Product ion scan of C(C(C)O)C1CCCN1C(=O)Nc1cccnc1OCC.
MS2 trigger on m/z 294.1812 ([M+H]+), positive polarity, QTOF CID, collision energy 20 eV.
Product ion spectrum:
strong (>30%): 114.0556 [C5H8NO2+] 130.1235 [C7H16NO+] 137.0355 [C6H5N2O2+] 139.0874 [C7H11N2O+] 165.0668 [C8H9N2O2+]
medium (5-30%): 70.0657 [C4H8N+] 95.0862 [C7H11+] 111.0561 [C5H7N2O+] 112.1129 [C7H14N+] 138.0922 [C8H12NO+] 156.1030 [C8H14NO2+] 276.1712 [C15H22N3O2+] 294.1816 [C15H24N3O3+]
weak (<5%): 234.1246 [C12H16N3O2+]
CCS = 168.6
